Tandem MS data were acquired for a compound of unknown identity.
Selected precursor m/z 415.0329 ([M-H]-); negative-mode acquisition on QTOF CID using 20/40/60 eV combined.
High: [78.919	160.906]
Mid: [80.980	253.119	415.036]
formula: C16H21BrN2O4S
smiles: N(C(=O)c1ccc(Br)s1)C(C)C(=O)N1CCC(C(=O)OCC)CC1
